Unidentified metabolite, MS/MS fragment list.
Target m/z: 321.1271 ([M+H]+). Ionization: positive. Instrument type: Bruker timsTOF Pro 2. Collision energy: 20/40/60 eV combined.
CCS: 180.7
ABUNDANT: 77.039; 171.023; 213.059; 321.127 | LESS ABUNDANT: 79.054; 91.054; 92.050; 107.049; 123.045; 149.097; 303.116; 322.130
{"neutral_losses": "H2O (water) to 303.116", "formula": "C16H20N2O3S", "groups": "sulfonamide; benzene ring; pyridine", "smiles": "CCCOc1ccc(S(=O)(=O)NCc2ccccn2)cc1C"}
